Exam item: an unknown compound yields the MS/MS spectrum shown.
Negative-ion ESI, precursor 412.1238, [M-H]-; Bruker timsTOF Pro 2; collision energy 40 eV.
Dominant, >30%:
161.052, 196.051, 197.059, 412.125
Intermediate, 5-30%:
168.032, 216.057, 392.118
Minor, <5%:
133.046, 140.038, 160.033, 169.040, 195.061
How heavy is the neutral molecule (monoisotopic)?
413.1306
Which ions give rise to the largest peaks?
392.118 C22H19ClN3O2-; 197.059 C13H9O2-; 196.051 C11H6N3O-; 161.052 C9H6FN2-
Peak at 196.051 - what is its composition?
C11H6N3O-
What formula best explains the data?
C22H21ClFN3O2
Calculate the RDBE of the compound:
13
SMILES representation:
O=C(NCC1(c2cccc(Cl)c2)CCOCC1)c1c[nH]nc1-c1ccccc1F
